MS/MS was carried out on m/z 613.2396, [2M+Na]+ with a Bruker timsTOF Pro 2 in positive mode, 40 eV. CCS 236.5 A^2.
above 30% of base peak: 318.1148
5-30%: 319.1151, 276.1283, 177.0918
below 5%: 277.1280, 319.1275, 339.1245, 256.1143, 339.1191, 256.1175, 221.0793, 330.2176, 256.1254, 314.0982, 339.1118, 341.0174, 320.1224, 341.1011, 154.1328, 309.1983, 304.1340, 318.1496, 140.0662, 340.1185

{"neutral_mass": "295.1245", "precursor_ion": "C26H30F4N10NaO2+", "formula": "C13H15F2N5O", "rdbe": "8", "smiles": "Cn1nnc2c(C(=O)N3CCCCC3C(F)F)ccnc21", "name": "2-(difluoromethyl)-1-{3-methyl-3H-[1,2,3]triazolo[4,5-b]pyridine-7-carbonyl}piperidine"}
